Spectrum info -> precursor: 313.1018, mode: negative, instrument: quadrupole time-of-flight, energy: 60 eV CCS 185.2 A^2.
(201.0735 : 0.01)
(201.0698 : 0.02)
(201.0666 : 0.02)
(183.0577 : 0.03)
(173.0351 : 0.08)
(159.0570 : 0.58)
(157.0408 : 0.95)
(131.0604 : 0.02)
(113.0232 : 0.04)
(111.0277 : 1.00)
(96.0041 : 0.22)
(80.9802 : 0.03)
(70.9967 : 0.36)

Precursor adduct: [M-H]-
Possible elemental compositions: C17H18N2O2S (+0.6 ppm), C15H20FO4P (+2.4 ppm), C14H16F2N2O4 (+4.0 ppm), C18H19O3P (+6.0 ppm); 53 CHNOPSFCl formulas within 10 ppm
Formula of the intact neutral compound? C17H18N2O2S
Structure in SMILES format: Cc1cc(C(=O)Nc2ccc3c(c2)CCCC(=O)N3)sc1C
